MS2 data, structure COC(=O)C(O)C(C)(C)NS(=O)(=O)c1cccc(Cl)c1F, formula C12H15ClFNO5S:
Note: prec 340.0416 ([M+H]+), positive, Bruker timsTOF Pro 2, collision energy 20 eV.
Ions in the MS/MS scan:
87.0812:7 C5H11O+ | 99.0446:46 C5H7O2+ | 113.0618:17 C6H9O2+
131.0710:100 C6H11O3+ | 136.0881:15 | 192.9520:21 C6H3ClFO2S+
196.0935:18 | 209.9754:11 | 209.9806:19 C6H6ClFNO2S+
222.0694:9
